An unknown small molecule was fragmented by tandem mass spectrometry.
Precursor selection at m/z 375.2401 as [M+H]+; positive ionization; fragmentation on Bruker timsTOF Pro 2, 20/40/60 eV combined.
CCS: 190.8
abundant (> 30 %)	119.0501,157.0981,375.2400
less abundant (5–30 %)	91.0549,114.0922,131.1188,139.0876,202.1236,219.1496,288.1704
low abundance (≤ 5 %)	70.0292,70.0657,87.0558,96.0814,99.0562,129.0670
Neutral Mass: 374.2318
Precursor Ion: C20H31N4O3+
Formula: C20H30N4O3
Rdbe: 8
Smiles: Cc1ccc(C(=O)N2CCC(NC(=O)NCCN3CCC(O)C3)CC2)cc1
Name: 3-{2-[(3R)-3-hydroxypyrrolidin-1-yl]ethyl}-1-[1-(4-methylbenzoyl)piperidin-4-yl]urea
